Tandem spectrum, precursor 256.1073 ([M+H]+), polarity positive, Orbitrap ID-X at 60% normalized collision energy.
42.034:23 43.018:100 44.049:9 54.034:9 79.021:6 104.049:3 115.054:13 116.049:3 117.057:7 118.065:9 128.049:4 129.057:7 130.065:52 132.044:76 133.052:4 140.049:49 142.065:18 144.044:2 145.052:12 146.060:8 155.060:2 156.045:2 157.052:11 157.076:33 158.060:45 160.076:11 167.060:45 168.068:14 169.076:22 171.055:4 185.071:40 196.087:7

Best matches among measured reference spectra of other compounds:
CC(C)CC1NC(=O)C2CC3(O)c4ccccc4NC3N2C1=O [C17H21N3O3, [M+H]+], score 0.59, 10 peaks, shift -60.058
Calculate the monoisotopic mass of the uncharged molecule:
255.1008
Possible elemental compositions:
C9H14ClN7 (+0.4 ppm), C11H17ClF3N (-0.5 ppm), C9H13F4N3O (+2.2 ppm), C14H13N3O2 (-3.0 ppm), C6H15ClFN7O (-4.1 ppm); 7 CHNOPSFCl formulas within 5 ppm
What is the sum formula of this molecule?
C14H13N3O2
Exercise: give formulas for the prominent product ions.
158.060 C10H8NO+; 140.049 C10H6N+; 132.044 C8H6NO+; 130.065 C9H8N+; 43.018 C2H3O+
Substructure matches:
amide; lactam; nitrile; benzene ring; pyrrolidine
Suggested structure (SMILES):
O=C1Nc2ccccc2C12CN(C(C)=O)CC2C#N
